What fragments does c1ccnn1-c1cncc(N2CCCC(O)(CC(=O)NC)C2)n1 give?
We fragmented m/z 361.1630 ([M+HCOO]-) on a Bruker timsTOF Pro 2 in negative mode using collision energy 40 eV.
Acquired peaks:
+++ (above 30% of base peak): 242.105 [C12H12N5O-] | ++ (5-30%): 145.051 [C7H5N4-], 160.064 [C7H6N5-], 215.094 [C11H11N4O-] | + (below 5%): 96.045 [C5H6NO-], 199.050 [C11H7N2O2-]
